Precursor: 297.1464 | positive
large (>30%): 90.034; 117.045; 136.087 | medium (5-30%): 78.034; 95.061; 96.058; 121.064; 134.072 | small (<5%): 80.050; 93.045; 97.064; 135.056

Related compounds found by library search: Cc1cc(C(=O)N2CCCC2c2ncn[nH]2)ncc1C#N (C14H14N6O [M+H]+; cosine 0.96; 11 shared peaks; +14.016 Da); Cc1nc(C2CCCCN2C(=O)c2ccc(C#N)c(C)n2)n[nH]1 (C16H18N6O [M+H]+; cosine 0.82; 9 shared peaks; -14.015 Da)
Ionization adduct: [M+H]+
exact_mass_neutral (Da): 296.1386
Molecular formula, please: C15H16N6O
Proposed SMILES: C(#N)c1ccc(C(=O)N2CCCC2c2n[nH]c(C)n2)nc1C
Which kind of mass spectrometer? Bruker timsTOF Pro 2
Which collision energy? 60 eV
Collision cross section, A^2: 175.9
